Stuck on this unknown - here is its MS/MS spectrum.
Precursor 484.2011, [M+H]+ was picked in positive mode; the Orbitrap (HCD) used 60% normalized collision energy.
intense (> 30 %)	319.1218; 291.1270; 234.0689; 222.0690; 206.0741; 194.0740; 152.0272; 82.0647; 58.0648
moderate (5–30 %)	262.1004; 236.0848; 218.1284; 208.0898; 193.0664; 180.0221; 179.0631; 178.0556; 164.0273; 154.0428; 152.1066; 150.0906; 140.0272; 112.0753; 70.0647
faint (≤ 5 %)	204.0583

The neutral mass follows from [M+H]+ as 484.2011 - 1.0073 = 483.1938 Da.
Candidates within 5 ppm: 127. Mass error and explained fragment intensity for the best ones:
C24H29N5O4S -0.4 ppm, 100%
C18H28F3N5O7 -0.5 ppm, 100%
C15H31FN9O4PS -0.6 ppm, 100%
C19H30ClN9O2S +1.4 ppm, 100%
Although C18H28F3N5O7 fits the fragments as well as C24H29N5O4S does, the formula is C24H29N5O4S (-0.4 ppm, RDBE 13).
Candidate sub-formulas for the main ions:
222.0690 C10H12N3OS+, loss of C14H18N2O3
206.0741 C10H12N3S+, loss of C14H18N2O4
194.0740 C9H12N3S+, loss of C15H18N2O4
152.0272 C6H6N3S+, loss of C18H24N2O4
58.0648 C3H8N+, loss of C21H22N4O4S
Matched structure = ETHYL 4-[2-({6-[4-(CYCLOPROPYLCARBAMOYL)PIPERIDIN-1-YL]PYRIMIDIN-4-YL}SULFANYL)ACETAMIDO]BENZOATE, C24H29N5O4S, c1(NC(=O)CSc2cc(N3CCC(C(=O)NC4CC4)CC3)ncn2)ccc(C(=O)OCC)cc1
Which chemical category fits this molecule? Benzenoids > Benzene and substituted derivatives > Benzoic acids and derivatives
